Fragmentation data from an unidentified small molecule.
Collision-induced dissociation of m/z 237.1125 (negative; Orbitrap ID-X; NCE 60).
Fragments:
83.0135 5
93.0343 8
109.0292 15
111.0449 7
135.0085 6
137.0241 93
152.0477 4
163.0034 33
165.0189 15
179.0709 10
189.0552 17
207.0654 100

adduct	[M-H]-
formula	C13H18O4
smiles	CCCC(=O)c1c(OC)cc(O)c(CC)c1O
name	Deoxyphomalone
